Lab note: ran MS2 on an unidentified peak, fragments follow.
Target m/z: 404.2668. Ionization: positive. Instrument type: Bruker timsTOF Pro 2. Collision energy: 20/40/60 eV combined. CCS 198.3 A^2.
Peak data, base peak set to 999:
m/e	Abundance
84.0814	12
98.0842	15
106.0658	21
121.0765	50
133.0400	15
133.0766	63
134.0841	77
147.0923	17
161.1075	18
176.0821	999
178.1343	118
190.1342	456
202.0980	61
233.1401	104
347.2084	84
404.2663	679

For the [M+H]+ case the neutral comes to 404.2668 - 1.0073 = 403.2595 Da.
Even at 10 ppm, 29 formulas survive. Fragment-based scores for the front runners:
C21H33N5O3 +2.9 ppm, 100%
C19H30FN9 -3.2 ppm, 96%
C21H33F4N3 -3.8 ppm, 96%
C26H33N3O -7.0 ppm, 91%
C23H34FN3O2 -9.9 ppm, 96%
Preferred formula C21H33N5O3 -- +2.9 ppm, RDBE 8, strongest fragment support.
Fragments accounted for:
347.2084 C18H27N4O3+, loss of C3H7N
233.1401 C12H17N4O+, loss of C9H17NO2
190.1342 C11H16N3+, loss of C10H18N2O3
178.1343 C10H16N3+, loss of C11H18N2O3
176.0821 C9H10N3O+, loss of C12H24N2O2
Matched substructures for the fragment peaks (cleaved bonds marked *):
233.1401 *C(=O)NCc1ccc(N2CCN(C)CC2)nc1
190.1342 *Cc1ccc(N2CCN(C)CC2)nc1
178.1343 *c1ccc(N2CCN(C)CC2)nc1
Identity: N-{[6-(4-methylpiperazin-1-yl)pyridin-3-yl]methyl}-3,7-dioxa-10-azaspiro[5.6]dodecane-10-carboxamide, C21H33N5O3, structure CN1CCN(c2ccc(CNC(=O)N3CCOC4(CCOCC4)CC3)cn2)CC1.
